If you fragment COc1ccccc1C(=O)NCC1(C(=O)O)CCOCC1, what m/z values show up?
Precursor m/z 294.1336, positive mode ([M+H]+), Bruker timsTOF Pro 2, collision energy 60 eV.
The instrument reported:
77.0388:100[C6H5+] 135.0445:67[C8H7O2+] 92.0259:41[C6H4O+] 79.0544:7[C6H7+] 120.0212:7[C7H4O2+] 105.0338:6[C7H5O+]
Ion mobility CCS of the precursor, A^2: 165.2
